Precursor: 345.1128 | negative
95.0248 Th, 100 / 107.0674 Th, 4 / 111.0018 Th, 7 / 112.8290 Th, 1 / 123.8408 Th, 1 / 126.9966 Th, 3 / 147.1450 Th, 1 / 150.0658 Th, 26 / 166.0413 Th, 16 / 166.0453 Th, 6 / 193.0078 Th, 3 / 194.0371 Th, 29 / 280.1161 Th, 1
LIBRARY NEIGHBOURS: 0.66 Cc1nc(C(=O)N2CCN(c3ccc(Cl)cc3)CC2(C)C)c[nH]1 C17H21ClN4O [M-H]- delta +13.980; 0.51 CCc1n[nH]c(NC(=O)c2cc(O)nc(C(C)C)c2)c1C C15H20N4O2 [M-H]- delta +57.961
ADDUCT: [M-H]-
FORMULA: C17H19ClN4O2
GROUPS: amide, lactam, benzene ring, pyrazole, aryl chloride
SMILES: CCc1nn(C)cc1NC(=O)c1cc(N2CCCC2=O)ccc1Cl
INSTRUMENT: Bruker timsTOF Pro 2
COLLISION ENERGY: 40 eV
CCS: 190.4
